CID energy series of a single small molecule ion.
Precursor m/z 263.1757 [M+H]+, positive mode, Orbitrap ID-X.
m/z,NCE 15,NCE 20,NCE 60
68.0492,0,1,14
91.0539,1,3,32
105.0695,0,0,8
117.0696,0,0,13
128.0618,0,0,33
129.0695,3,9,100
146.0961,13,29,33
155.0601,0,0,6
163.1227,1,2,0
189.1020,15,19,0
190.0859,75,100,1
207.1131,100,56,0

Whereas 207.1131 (C11H15N2O2+) is the most intense fragment under gentle conditions, 129.0695 (C10H9+) prevails under harsh ones.
Fragments: 207.1131 C11H15N2O2+; 190.0859 C11H12NO2+; 189.1020 C11H13N2O+; 146.0961 C10H12N+; 129.0695 C10H9+; 128.0618 C10H8+; 117.0696 C9H9+; 91.0539 C7H7+
Formula: C15H22N2O2
Smiles: CC(C)(C)OC(=O)N1CC(N)C(c2ccccc2)C1
